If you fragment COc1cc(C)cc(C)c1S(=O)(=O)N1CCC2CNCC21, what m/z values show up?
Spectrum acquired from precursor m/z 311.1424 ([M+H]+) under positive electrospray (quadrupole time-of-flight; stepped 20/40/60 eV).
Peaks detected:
abundant: [105.070, 175.054, 311.143]
less abundant: [77.039, 79.055, 80.052, 82.066, 91.055, 96.081, 103.055, 107.086, 111.092, 123.081, 135.081, 151.076, 199.043]
Ion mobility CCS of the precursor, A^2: 170.1
